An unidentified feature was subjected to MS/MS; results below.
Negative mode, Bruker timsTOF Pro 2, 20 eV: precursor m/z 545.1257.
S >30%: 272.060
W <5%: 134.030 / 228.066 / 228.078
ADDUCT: [2M-H]-
FORMULA: C11H15NO5S
GROUPS: carboxylic acid; sulfonamide; pyrrolidine; furan
SMILES: Cc1oc(C)cc1S(=O)(=O)N1CCC(C(=O)O)C1
